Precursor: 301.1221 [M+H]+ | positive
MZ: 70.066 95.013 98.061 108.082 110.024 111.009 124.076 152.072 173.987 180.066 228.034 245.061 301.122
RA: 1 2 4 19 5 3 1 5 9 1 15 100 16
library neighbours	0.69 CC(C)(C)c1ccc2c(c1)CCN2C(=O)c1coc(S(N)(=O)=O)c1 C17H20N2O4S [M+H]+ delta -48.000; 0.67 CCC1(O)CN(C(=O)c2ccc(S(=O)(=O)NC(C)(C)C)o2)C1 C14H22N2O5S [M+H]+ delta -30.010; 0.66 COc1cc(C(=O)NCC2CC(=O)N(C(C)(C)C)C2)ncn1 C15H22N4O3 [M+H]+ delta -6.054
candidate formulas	C13H20N2O4S (+1.5 ppm), C10H21FN2O5S (-2.3 ppm), C8H15F3N6O3 (-3.2 ppm), C15H18F2O4 (-8.3 ppm), C13H21ClN4S (-9.1 ppm); 44 CHNOPSFCl formulas within 10 ppm
formula	C13H20N2O4S
precursor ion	C13H21N2O4S+
fragments	245.061 C9H13N2O4S+; 228.034 C9H10NO4S+; 173.987 C5H4NO4S+; 152.072 C8H10NO2+; 110.024 C5H4NO2+; 108.082 C7H10N+; 98.061 C5H8NO+
groups	amide; sulfonamide; pyrrolidine; furan
smiles	CC(C)(C)NS(=O)(=O)c1ccc(C(=O)N2CCCC2)o1
instrument	Bruker timsTOF Pro 2
collision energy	20/40/60 eV combined
ccs	172.4
